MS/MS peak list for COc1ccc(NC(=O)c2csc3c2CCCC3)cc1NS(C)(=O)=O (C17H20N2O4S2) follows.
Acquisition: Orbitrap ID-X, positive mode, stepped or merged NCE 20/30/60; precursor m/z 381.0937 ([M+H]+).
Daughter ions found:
97.0104 24 C5H5S+
137.0419 88 C8H9S+
165.0368 999 C9H9OS+
287.0849 56 C15H15N2O2S+
302.1083 705 C16H18N2O2S+
381.0939 26 C17H21N2O4S2+
